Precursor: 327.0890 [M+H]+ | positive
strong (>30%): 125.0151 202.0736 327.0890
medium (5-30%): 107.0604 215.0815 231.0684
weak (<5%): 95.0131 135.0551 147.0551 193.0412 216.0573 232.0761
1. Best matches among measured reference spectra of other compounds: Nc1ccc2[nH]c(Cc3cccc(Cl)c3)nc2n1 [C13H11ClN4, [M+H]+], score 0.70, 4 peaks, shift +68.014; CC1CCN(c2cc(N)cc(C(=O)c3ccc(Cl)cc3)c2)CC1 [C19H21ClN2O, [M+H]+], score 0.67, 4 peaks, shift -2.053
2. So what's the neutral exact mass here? 326.0822
3. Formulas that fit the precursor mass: C13H20F2O3S2 (-1.4 ppm), C9H11FN10OS (-1.5 ppm), C18H15ClN2O2 (-1.5 ppm), C11H14F4N4OS (-2.2 ppm); 38 CHNOPSFCl formulas within 5 ppm
4. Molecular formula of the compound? C18H15ClN2O2
5. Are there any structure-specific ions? 125.0151 = chlorobenzyl
6. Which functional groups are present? amide; aniline nitrogen; benzene ring; furan; aryl chloride
7. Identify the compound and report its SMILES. O=C(Nc1ccc(NCc2ccc(Cl)cc2)cc1)c1ccco1
8. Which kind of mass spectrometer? Orbitrap ID-X
9. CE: NCE 20%
